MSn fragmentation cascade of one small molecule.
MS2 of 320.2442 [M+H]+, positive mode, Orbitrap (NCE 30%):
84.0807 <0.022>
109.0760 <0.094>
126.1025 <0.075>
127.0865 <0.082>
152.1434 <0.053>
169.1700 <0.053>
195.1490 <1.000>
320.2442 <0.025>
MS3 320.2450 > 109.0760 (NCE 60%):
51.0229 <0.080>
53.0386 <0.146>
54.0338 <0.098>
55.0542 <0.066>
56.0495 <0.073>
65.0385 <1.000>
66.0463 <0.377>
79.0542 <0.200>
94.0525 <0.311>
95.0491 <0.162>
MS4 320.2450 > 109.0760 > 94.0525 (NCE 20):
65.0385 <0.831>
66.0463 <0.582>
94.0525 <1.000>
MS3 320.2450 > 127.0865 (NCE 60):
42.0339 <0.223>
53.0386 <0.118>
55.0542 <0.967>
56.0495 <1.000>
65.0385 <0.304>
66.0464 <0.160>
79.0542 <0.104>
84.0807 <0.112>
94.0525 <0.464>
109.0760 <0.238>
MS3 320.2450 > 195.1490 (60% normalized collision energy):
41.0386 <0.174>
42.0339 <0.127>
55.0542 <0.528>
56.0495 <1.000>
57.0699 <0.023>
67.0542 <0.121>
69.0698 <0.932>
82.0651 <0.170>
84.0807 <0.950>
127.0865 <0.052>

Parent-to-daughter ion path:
C17H30N5O+ -(C11H21N3O)-> C6H9N2+ -(CH3)-> C5H6N2+
C17H30N5O+ -(C11H19N3)-> C6H11N2O+
C17H30N5O+ -(C6H11N3)-> C11H19N2O+
FORMULA: C17H29N5O
SMILES: N1(C2CCCC2)CCC(NC(=O)NCc2cc(CC)n[nH]2)CC1
